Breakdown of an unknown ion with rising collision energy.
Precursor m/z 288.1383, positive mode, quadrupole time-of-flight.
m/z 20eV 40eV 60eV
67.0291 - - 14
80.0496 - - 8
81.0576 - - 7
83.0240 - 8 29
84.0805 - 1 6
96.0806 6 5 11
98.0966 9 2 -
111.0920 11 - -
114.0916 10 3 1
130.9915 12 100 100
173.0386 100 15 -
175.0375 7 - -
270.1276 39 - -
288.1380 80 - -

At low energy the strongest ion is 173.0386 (C6H9N2O2S+), but at high energy 130.9915 (C3H3N2O2S+) outgrows it.
1. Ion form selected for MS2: [M+H]+
2. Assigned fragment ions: 270.1276 C12H20N3O2S+; 173.0386 C6H9N2O2S+; 130.9915 C3H3N2O2S+; 114.0916 C6H12NO+; 111.0920 C6H11N2+; 96.0806 C6H10N+; 67.0291 C3H3N2+
3. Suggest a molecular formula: C12H21N3O3S
4. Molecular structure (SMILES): CC1CN(S(=O)(=O)c2cnn(C(C)C)c2)CC1CO
